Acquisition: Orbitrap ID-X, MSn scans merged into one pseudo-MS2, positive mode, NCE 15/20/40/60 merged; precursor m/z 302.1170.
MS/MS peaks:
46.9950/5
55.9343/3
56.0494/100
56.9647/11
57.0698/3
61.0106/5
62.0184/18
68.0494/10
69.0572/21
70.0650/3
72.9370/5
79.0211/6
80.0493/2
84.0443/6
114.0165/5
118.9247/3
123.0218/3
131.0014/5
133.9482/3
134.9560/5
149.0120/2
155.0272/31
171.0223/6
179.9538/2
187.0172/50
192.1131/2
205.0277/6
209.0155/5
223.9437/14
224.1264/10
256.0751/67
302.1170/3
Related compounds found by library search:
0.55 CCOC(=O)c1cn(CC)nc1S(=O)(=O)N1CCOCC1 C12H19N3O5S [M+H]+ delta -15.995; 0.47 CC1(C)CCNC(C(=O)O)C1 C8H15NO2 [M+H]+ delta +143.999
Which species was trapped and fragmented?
[M+H]+
Molecular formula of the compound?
C12H19N3O4S
Calculated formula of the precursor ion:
C12H20N3O4S+
Losses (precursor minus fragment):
C2H6O (ethanol) to 256.0751
What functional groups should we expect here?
ester, sulfonamide, pyrrolidine, pyrazole
Please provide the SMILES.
CCOC(=O)c1c(S(=O)(=O)N2CCCC2)nn(C)c1C
